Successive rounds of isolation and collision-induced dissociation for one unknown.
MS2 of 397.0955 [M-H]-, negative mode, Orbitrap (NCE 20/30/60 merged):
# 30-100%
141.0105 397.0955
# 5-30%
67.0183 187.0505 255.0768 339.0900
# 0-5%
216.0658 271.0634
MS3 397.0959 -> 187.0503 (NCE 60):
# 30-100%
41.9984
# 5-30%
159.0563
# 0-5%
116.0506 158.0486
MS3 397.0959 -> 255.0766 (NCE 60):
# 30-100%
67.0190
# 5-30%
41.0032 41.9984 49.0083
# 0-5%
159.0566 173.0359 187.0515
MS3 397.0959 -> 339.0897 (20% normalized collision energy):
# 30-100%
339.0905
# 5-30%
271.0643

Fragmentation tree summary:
C21H18ClN2O4- -(C11H11ClO2)-> C10H7N2O2-
C21H18ClN2O4- -(C7H7ClO)-> C14H11N2O3-
C21H18ClN2O4- -(C2H2O2)-> C19H16ClN2O2-
Identify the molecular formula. C21H19ClN2O4
Elucidated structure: Cc1ccc(NC(=O)c2ccco2)cc1NC(=O)COc1ccc(Cl)cc1C
